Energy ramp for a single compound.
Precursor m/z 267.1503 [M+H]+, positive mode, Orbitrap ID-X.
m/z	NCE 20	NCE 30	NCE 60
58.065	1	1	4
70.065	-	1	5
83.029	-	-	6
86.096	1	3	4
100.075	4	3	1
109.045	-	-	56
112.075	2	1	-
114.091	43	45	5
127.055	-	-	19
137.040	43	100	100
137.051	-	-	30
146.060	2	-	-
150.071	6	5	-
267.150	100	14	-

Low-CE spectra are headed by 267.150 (C14H20FN2O2+); high-CE spectra are headed by 137.040 (C8H6FO+).
Product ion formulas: 137.040 C8H6FO+; 114.091 C6H12NO+; 109.045 C7H6F+
What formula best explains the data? C14H19FN2O2
Annotated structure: O1CCN(C)CC1CNC(=O)c1ccc(F)c(C)c1
